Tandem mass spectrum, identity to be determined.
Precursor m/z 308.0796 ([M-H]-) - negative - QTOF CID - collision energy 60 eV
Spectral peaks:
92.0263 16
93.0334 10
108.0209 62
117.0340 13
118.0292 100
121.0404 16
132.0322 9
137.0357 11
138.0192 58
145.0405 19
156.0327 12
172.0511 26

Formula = C15H11N5O3
Smiles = O=C(Nc1ccnn1-c1ccc([N+](=O)[O-])cc1)c1cccnc1
